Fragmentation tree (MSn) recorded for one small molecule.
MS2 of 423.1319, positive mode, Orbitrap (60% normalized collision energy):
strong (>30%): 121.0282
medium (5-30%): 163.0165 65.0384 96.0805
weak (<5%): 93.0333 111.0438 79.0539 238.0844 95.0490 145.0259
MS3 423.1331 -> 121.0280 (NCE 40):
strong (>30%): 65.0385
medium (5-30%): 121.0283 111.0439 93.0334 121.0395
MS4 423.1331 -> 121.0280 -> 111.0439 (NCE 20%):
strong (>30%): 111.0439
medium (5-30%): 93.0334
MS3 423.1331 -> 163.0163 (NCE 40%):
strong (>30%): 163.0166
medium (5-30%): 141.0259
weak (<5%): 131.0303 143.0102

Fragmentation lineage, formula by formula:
C21H19F4N2O3+ -(C14H14F4N2O)-> C7H5O2+
C21H19F4N2O3+ -(C14H16N2O3)-> C7H3F4+
{"adduct": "[M+H]+", "formula": "C21H18F4N2O3", "smiles": "O=C1NCC2(CCN(C(=O)C(F)(F)c3cc(F)cc(F)c3)CC2)Oc2ccccc21"}
